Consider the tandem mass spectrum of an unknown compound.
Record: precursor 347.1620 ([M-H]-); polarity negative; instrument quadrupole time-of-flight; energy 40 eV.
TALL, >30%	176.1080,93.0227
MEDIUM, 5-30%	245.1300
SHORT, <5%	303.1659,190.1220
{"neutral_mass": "348.1685", "precursor_ion": "C18H23N2O5-", "fragments": "245.1300 C14H17N2O2-, 176.1080 C11H14NO-, 93.0227 C5H3NO-", "formula": "C18H24N2O5", "rdbe": "8", "groups": "carboxylic acid, amide, pyridine, morpholine", "smiles": "C1CCCC(Oc2cc(C(=O)N3CCOCC3CC(=O)O)ccn2)C1"}
